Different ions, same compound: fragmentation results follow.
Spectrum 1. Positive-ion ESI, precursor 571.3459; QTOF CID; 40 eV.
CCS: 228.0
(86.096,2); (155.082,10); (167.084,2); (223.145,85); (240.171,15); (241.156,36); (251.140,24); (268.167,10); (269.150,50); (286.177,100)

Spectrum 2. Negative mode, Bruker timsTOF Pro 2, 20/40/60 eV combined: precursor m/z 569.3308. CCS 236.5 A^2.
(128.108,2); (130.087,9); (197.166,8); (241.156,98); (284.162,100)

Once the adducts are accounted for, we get 285.1693 from 571.3459 as [2M+H]+; 285.1690 from 569.3308 as [2M-H]-.
formula: C13H23N3O4
fragments: from the [2M+H]+ precursor, 286.177 C13H24N3O4+, 269.150 C13H21N2O4+, 251.140 C13H19N2O3+, 241.156 C12H21N2O3+, 223.145 C12H19N2O2+
smiles: CC(C)CC(NC(=O)C1CCCN(C(N)=O)C1)C(=O)O
